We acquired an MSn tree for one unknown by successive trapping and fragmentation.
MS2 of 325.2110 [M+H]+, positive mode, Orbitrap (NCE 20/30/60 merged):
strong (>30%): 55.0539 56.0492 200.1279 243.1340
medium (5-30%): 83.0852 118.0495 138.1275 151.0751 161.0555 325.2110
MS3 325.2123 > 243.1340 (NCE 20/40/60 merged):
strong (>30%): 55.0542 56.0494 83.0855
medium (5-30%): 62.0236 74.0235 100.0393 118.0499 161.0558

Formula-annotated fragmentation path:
C17H29N2O4+ -(C6H10)-> C11H19N2O4+
Q: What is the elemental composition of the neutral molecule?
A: C17H28N2O4
Q: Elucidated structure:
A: N(C(=O)OCC1CN(C2CCCCC2)C(=O)O1)C1CCCCC1
